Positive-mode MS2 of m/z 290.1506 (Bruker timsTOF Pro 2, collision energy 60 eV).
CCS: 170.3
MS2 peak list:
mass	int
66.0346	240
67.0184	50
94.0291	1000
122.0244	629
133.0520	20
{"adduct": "[M+H]+", "precursor_ion": "C15H20N3O3+", "formula": "C15H19N3O3", "smiles": "NC(=O)C1CCCN1C(=O)c1ccnc(OC2CCC2)c1"}
